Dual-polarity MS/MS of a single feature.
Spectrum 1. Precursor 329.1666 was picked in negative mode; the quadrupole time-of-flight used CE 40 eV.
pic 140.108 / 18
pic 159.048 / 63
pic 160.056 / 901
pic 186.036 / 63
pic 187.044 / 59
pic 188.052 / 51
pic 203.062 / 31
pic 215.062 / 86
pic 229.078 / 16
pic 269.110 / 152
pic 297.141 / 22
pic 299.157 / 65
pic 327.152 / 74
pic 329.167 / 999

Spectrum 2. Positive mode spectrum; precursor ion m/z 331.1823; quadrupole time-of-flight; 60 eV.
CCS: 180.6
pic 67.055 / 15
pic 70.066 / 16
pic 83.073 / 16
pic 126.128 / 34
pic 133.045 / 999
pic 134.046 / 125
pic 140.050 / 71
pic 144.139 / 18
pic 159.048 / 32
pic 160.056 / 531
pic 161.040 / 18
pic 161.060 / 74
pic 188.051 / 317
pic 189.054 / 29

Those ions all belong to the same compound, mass 330.1739 from 329.1666 as [M-H]-, 330.1750 from 331.1823 as [M+H]+.
1. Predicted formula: C19H23FN2O2
2. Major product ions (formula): from the [M+H]+ precursor, 188.051 C11H7FNO+, 160.056 C10H7FN+, 159.048 C10H6FN+, 126.128 C8H16N+
3. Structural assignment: CCCC1(CO)CCN(C(=O)c2c[nH]cc2-c2ccc(F)cc2)C1
